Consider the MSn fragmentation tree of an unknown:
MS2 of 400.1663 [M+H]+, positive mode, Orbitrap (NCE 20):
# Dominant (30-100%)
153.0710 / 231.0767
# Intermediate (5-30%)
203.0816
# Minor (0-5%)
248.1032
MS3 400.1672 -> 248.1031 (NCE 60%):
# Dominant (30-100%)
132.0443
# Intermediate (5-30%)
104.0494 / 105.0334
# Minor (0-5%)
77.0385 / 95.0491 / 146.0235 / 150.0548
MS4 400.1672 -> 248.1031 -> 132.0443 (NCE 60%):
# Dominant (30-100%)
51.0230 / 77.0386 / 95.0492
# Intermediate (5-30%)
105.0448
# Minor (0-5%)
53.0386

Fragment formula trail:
C21H23FN3O4+ -(C9H9FO)-> C12H14N3O3+ -(C4H8N2O2)-> C8H6NO+
Formula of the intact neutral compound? C21H22FN3O4
Identify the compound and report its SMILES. CCn1c(=O)c2ccccc2n(CC(=O)NC(C)c2cc(F)ccc2OC)c1=O
